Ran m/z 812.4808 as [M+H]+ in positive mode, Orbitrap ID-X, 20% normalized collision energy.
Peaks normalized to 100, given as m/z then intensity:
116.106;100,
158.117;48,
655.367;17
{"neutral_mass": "811.4731", "formula": "C43H65N5O10", "groups": "lactone; ketone; alcohol; methoxy; tertiary amine; carbamate; pyridine", "name": "Telithromycin", "smiles": "CCC1OC(=O)C(C)C(=O)C(C)C(OC2OC(C)CC(N(C)C)C2O)C(C)(OC)CC(C)C(=O)C(C)C2N(CCCCn3cnc(-c4cccnc4)c3)C(=O)OC12C"}
